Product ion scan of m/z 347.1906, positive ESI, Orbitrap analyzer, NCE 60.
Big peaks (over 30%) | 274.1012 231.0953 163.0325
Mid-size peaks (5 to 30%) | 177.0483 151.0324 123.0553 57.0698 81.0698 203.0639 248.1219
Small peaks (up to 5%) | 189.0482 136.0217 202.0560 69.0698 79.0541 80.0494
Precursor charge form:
[M+H]+
What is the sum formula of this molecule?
C18H26N4OS
Proposed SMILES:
CC(C)(C)NC(=O)NCC1CCN(c2nc3ccccc3s2)CC1
